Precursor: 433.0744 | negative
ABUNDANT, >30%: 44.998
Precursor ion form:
[M+HCOO]-
Candidate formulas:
C18H17ClN4O2S (+0.3 ppm), C16H11ClF2N8 (-0.3 ppm), C10H18ClF5N4O2S (+0.7 ppm); 105 CHNOPSFCl formulas within 5 ppm
Which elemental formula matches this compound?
C18H17ClN4O2S
Compound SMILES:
N#Cc1ccc(N2CC3CCN(S(=O)(=O)c4ccccc4Cl)C3C2)nc1
Which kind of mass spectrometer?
Orbitrap ID-X
Which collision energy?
20% (normalized)
